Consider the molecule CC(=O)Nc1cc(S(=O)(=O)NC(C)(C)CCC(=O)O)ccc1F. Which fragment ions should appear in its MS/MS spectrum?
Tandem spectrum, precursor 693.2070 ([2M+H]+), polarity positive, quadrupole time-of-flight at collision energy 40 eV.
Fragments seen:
233.0379;100.0 = C11H9N2O2S+, 216.0112;57.5, 115.0757;16.1 = C6H11O2+
